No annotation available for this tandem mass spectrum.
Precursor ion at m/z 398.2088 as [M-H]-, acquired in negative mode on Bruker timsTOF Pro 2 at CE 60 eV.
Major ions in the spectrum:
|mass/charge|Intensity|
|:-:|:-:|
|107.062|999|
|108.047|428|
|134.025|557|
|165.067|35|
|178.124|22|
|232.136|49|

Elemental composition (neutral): C22H29N3O4. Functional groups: amide, benzene ring. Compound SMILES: O=C(N)COc1cccc(NC(=O)C(C)NC(=O)C23CC4CC(CC(C4)C2)C3)c1.
